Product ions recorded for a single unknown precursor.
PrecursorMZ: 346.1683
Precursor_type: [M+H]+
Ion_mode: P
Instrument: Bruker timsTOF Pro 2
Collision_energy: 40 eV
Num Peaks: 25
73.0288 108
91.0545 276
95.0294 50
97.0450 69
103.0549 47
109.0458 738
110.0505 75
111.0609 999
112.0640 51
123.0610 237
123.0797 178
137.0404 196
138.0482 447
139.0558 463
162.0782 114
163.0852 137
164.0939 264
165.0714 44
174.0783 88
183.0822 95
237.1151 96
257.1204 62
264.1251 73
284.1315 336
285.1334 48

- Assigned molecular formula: C17H20FN5O2
- Please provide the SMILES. Cc1nc2ncnn2c(NCc2ccc(COCCO)c(F)c2)c1C
